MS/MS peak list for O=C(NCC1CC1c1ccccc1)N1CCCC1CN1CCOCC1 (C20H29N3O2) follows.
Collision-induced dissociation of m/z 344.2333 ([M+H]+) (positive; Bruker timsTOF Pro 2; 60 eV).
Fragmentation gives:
strong (>30%): 84.081 [C5H10N+] 91.055 [C7H7+] 131.086 [C10H11+]
medium (5-30%): 100.076 [C5H10NO+] 103.055 [C8H7+] 115.055 [C9H7+] 116.063 [C9H8+] 127.087 [C6H11N2O+] 129.070 [C10H9+]
weak (<5%): 67.055 [C5H7+] 82.065 [C5H8N+] 112.076 [C6H10NO+] 128.063 [C10H8+]
Collision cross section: 181.9
